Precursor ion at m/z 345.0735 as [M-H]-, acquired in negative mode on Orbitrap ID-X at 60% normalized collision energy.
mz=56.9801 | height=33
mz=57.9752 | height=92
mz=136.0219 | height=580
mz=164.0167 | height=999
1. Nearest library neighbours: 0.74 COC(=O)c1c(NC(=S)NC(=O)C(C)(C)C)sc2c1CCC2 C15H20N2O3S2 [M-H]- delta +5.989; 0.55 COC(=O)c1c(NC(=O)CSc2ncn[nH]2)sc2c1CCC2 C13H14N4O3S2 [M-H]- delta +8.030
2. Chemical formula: C17H18N2O2S2
3. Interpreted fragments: 164.0167 C8H6NOS-, 57.9752 CNS-, 56.9801 C2HS-
4. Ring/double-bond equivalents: 10
5. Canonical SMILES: COC(=O)c1c(NC(=S)NCc2ccccc2)sc2c1CCC2
